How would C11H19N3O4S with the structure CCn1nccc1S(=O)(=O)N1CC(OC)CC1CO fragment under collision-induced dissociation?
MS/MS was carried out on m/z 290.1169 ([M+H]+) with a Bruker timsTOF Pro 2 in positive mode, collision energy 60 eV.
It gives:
130.992 100
80.050 34
82.066 25
100.076 24
68.050 23
114.997 20
98.060 16
97.077 7
99.000 7
169.007 6
83.025 6
78.034 6
84.046 5
80.059 5
159.021 4
81.043 3
169.041 3
109.041 2
86.063 2
111.054 2
CCS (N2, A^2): 160.8
